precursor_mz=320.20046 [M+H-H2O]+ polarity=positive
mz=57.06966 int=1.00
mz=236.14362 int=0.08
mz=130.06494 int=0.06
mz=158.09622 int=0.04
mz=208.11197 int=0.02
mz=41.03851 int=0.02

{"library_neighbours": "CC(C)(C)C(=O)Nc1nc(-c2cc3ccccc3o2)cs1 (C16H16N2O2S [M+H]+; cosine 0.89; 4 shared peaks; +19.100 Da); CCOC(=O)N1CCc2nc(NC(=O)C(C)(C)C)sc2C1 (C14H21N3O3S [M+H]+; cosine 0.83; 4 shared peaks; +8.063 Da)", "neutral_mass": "337.2042", "formula": "C22H27NO2", "fragments": "236.14362 C17H18N+; 158.09622 C11H12N+; 57.06966 C4H9+", "smiles": "CC(C)(C)C(=O)N1CCCC1C(O)(c1ccccc1)c1ccccc1", "instrument": "Orbitrap ID-X", "collision_energy": "NCE 60%"}
